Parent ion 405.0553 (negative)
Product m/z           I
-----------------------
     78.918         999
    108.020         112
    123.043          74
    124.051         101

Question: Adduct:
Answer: [M-H]-
Question: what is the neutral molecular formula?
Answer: C17H19BrN4O3
Question: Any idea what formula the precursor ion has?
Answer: C17H18BrN4O3-
Question: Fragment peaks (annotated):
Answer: 124.051 C5H6N3O-; 123.043 C5H5N3O-; 108.020 C4H2N3O-; 78.918 Br-
Question: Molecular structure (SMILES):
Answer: COc1ccc(Br)c(C(=O)N2CCC(n3cc(NC(C)=O)cn3)C2)c1
Question: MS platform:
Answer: Orbitrap ID-X
Question: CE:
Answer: NCE 60%
